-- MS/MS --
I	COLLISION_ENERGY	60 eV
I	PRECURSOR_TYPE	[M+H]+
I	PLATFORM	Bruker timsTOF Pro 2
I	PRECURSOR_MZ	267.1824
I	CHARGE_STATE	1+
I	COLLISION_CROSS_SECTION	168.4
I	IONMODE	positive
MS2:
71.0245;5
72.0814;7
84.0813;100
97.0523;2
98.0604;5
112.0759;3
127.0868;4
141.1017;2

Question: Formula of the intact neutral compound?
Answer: C13H22N4O2
Question: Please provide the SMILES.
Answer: CC(C)(C)c1nnc(CNC2C(=O)NCC2(C)C)o1
